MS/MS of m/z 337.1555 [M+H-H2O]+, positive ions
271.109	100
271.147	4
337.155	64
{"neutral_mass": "354.1580", "candidate_formulas": "C21H18N6 (-1.4 ppm), C20H22N2O4 (+2.3 ppm), C10H20F2N8O4 (+3.5 ppm), C16H26F3O3P (+4.6 ppm), C17H24ClFN4O (-9.8 ppm); 64 CHNOPSFCl formulas within 10 ppm", "formula": "C20H22N2O4", "smiles": "CC(C)(C)c1nc2cc(NC(=O)C3C4C=CC(C4)C3C(=O)O)ccc2o1", "instrument": "Bruker timsTOF Pro 2", "collision_energy": "20 eV", "ccs": "259.4"}
